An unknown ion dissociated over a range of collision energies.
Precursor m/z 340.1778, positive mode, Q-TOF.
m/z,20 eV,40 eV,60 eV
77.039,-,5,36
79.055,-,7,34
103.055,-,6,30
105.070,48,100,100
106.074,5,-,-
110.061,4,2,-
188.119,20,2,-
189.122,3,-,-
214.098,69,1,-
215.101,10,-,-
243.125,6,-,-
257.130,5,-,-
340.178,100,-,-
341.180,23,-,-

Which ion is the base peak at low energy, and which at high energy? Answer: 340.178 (C18H22N5O2+) and 105.070 (C8H9+), respectively.
Question: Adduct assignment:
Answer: [M+H]+
Question: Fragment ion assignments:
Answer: 214.098 C12H12N3O+, 188.119 C11H14N3+, 105.070 C8H9+, 103.055 C8H7+, 79.055 C6H7+, 77.039 C6H5+
Question: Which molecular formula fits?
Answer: C18H21N5O2
Question: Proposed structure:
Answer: Cc1noc(C)c1CNC(=O)Nc1ccnn1CCc1ccccc1
